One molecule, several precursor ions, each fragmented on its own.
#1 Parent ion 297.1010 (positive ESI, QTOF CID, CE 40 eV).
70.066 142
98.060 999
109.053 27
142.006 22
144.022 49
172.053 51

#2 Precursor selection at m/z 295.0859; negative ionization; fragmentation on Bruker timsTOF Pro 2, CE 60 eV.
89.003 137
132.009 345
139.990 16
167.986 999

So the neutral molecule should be 296.0937 from 297.1010 as [M+H]+; 296.0932 from 295.0859 as [M-H]-.
Formula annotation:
C14H17ClN2O3
Fragment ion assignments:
from the [M+H]+ precursor, 172.053 C8H11ClNO+, 144.022 C6H7ClNO+, 98.060 C5H8NO+, 70.066 C4H8N+
Proposed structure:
CCOc1ccc(NC(=O)C2CCCC(=O)N2)cc1Cl
